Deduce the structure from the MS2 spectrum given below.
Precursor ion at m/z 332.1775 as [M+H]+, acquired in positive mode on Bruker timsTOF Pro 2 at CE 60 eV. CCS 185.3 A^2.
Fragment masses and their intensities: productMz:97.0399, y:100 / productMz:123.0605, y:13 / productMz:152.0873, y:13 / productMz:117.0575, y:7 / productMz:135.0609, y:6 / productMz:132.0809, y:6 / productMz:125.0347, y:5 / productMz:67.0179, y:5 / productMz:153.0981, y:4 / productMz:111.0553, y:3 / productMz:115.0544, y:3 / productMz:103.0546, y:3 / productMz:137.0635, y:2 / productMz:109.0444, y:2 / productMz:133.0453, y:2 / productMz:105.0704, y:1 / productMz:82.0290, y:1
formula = C18H22FN3O2
smiles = CC(C)Cn1[nH]c(CC(=O)N2CCc3ccc(F)cc3C2)cc1=O
